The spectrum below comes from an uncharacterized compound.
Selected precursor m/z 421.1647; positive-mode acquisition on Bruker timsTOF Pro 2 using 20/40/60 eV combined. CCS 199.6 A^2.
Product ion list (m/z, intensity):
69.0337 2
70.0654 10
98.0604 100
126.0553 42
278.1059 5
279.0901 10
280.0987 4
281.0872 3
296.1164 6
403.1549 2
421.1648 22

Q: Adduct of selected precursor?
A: [M+H]+
Q: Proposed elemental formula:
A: C20H25ClN4O4
Q: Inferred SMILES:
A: O=C(CN1CCCC1=O)NCC(NC(=O)CN1CCCC1=O)c1ccc(Cl)cc1
